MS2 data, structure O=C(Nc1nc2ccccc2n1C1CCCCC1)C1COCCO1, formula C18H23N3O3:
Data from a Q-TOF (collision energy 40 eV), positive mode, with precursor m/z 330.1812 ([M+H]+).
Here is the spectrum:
134.0717;1.00 <C7H8N3+>,160.0509;0.55 <C8H6N3O+>,248.1034;0.26 <C12H14N3O3+>,220.1084;0.17 <C11H14N3O2+>,87.0445;0.10 <C4H7O2+>,158.0716;0.06 <C9H8N3+>
83.0861;0.03 <C6H11+>,176.0823;0.03 <C9H10N3O+>
Ion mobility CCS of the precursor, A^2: 179.1
